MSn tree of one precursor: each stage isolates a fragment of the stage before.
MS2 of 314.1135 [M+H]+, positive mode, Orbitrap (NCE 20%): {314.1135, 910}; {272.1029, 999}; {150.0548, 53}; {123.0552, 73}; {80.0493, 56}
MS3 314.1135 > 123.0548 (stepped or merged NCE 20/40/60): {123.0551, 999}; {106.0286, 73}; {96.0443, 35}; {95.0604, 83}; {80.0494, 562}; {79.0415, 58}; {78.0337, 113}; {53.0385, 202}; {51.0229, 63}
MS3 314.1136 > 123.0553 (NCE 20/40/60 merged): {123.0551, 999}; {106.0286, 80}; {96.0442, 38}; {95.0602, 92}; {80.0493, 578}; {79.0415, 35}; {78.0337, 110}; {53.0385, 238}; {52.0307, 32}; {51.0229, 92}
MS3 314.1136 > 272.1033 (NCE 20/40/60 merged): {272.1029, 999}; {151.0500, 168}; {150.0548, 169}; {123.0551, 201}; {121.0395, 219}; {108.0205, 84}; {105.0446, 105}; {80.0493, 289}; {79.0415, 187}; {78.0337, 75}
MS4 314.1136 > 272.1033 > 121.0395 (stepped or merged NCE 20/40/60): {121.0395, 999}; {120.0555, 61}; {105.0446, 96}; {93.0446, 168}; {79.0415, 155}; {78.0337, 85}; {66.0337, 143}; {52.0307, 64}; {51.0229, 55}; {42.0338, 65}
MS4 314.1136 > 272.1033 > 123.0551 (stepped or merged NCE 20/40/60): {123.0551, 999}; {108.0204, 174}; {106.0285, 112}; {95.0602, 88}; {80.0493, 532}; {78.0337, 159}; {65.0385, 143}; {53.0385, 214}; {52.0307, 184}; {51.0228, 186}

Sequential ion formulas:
C16H16N3O4+ -(C10H9NO3)-> C6H7N2O+
C16H16N3O4+ -(C10H9NO3)-> C6H7N2O+
C16H16N3O4+ -(C2H2O)-> C14H14N3O3+ -(C8H9NO2)-> C6H5N2O+
C16H16N3O4+ -(C2H2O)-> C14H14N3O3+ -(C8H7NO2)-> C6H7N2O+
Formula	C16H15N3O4
Smiles	COc1cc(C=NNC(=O)c2ccncc2)ccc1OC(C)=O
